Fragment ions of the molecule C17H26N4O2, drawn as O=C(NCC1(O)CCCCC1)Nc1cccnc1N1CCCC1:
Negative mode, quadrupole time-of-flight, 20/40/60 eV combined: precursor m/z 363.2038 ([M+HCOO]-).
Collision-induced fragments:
ABUNDANT [> 30 %]: 154.0875 [C8H12NO2-]	317.1980 [C17H25N4O2-]
LESS ABUNDANT [5–30 %]: 162.1037 [C9H12N3-]	317.1855
LOW ABUNDANCE [≤ 5 %]: 154.1227
Ion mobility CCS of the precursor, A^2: 190.6
